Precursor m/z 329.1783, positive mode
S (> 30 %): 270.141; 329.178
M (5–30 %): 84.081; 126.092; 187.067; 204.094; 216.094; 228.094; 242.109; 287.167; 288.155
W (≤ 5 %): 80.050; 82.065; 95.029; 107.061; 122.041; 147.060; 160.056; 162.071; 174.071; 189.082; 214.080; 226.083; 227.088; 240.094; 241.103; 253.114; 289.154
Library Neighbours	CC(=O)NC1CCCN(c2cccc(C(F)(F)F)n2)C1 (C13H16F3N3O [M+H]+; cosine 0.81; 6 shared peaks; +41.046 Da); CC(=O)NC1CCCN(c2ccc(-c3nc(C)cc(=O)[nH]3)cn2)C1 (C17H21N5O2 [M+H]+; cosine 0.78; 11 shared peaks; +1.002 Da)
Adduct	[M+H]+
Candidate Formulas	C18H21FN4O (+3.3 ppm), C21H20N4 (+6.8 ppm), C12H26ClFN4O3 (+10.0 ppm); 38 CHNOPSFCl formulas within 10 ppm
Formula	C18H21FN4O
Precursor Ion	C18H22FN4O+
Smiles	CC(=O)NC1CCCN(c2nnc(-c3cccc(F)c3)cc2C)C1
Instrument	Bruker timsTOF Pro 2
Collision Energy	stepped 20/40/60 eV
Ccs	179.8
